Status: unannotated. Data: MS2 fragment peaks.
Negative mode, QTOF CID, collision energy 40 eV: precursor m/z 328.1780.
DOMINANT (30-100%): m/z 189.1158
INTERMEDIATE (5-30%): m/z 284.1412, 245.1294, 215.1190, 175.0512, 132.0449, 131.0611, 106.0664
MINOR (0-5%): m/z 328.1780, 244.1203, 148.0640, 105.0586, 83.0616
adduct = [M-H]-
formula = C17H23N5O2
groups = amide, benzene ring
smiles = Cc1cc(C(=O)NCc2cnnn2C)ccc1NC(=O)CC(C)C
